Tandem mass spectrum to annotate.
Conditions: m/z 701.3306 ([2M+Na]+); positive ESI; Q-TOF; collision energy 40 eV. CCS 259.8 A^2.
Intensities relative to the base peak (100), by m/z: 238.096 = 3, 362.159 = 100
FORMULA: C18H21N5O2
SMILES: Cc1ccc(C#N)c(N2CCCC(O)(Cc3nc(C4CC4)no3)C2)n1
